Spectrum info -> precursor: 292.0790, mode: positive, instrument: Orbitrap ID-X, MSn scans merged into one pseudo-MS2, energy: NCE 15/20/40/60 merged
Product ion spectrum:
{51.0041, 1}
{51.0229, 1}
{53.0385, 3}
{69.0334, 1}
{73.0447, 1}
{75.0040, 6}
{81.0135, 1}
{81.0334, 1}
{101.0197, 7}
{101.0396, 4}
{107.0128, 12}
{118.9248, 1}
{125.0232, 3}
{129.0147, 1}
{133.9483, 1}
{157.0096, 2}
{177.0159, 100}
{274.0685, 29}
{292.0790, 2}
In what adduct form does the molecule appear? [M+H]+
Which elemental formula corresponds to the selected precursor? C12H13F3NO4+
Which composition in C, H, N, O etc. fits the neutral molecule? C12H12F3NO4
From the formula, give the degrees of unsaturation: 6
Predicted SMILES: FC(F)(F)c1coc(C)c1C(=O)NCC1(C(=O)O)CC1
